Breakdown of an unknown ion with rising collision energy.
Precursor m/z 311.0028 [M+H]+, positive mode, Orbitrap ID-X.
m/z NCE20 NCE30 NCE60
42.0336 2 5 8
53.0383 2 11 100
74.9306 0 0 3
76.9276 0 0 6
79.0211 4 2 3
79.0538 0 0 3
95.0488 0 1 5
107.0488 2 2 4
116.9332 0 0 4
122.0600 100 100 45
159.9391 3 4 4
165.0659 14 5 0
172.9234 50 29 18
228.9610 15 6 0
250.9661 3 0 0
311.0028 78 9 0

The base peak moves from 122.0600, C7H8NO+, at the lowest energy to 53.0383, C4H5+, at the highest.
1. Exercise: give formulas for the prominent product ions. 228.9610 C7H6BrN2O2+, 172.9234 C5H2BrO2+, 165.0659 C8H9N2O2+, 122.0600 C7H8NO+, 53.0383 C4H5+
2. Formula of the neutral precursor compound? C12H11BrN2O3
3. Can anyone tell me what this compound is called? 5-bromo-N'-[(1E)-1-(5-methylfuran-2-yl)ethylidene]furan-2-carbohydrazide
4. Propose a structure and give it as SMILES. CC(=NNC(=O)c1ccc(Br)o1)c1ccc(C)o1
